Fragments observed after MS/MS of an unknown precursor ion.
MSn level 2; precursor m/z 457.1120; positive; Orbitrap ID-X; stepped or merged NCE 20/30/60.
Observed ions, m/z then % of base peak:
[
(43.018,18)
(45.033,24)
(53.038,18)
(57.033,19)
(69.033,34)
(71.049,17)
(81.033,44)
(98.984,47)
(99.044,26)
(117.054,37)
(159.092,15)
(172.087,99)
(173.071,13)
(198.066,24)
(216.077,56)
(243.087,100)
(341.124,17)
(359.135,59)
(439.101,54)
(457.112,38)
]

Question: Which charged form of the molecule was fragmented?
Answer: [M+H]+
Question: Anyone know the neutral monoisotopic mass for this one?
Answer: 456.1046
Question: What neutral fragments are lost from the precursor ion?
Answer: H2O (water) to 439.101; H3O4P (phosphoric acid) to 359.135
Question: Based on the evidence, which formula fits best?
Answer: C17H21N4O9P
Question: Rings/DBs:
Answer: 10
Question: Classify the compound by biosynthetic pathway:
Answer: Alkaloids; Pseudoalkaloids
Question: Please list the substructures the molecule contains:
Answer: alcohol; phosphate; benzene ring; pyrimidine
Question: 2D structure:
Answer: Cc1cc2nc3c(=O)[nH]c(=O)nc-3n(CC(O)C(O)C(O)COP(=O)(O)O)c2cc1C
Question: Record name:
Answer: flavin mononucleotide
